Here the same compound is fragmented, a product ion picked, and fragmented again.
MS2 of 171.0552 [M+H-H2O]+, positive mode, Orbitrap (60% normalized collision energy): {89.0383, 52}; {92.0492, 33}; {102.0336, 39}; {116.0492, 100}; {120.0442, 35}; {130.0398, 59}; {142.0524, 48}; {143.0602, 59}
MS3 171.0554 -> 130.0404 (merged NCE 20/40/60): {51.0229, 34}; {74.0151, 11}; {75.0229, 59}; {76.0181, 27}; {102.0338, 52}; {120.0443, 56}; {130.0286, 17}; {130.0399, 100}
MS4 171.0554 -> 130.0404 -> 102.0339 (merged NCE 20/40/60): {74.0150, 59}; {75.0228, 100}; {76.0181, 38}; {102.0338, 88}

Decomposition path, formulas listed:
C10H7N2O+ -(CHN2)-> C9H6O+
1. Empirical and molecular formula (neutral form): C10H8N2O2
2. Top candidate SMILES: C(=O)(O)c1ccccc1-c1ncc[nH]1
3. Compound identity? 2-(1H-imidazol-2-yl)benzoic acid
